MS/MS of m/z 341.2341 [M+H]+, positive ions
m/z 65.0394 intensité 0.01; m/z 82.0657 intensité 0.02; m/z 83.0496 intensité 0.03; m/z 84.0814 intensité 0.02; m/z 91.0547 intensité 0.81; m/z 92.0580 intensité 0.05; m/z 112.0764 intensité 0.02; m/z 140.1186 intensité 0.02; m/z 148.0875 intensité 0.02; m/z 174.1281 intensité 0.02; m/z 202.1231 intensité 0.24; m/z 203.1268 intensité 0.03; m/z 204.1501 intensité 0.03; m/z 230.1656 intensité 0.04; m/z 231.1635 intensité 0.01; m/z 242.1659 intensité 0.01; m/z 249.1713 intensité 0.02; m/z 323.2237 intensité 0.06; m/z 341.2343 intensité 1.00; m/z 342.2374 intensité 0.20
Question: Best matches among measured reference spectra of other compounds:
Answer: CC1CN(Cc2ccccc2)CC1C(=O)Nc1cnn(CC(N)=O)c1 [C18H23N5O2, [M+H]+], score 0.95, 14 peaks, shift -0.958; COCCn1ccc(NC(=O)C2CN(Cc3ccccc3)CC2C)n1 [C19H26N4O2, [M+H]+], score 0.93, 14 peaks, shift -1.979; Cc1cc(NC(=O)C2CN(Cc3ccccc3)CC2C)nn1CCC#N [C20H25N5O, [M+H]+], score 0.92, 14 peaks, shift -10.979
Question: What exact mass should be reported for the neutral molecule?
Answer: 340.2263
Question: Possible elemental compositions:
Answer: C20H28N4O (+1.5 ppm), C17H29FN4O2 (-1.9 ppm), C12H29FN6O4 (+10.0 ppm); 22 CHNOPSFCl formulas within 10 ppm
Question: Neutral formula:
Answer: C20H28N4O
Question: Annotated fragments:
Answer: 323.2237 C20H27N4+, 202.1231 C13H16NO+, 91.0547 C7H7+
Question: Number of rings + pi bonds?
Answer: 9
Question: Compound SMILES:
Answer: CC(C)c1nn(C)cc1NC(=O)C1CN(Cc2ccccc2)CC1C
Question: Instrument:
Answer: Bruker timsTOF Pro 2
Question: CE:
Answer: 20/40/60 eV combined
Question: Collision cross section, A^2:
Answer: 191.3
